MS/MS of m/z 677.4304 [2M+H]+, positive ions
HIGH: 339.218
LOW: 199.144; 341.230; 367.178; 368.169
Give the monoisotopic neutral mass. 338.2107
Formula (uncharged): C20H26N4O
Major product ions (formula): 339.218 C20H27N4O+
Total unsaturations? 10
Which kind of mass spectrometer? Bruker timsTOF Pro 2
Energy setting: 40 eV
Collision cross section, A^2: 254.1
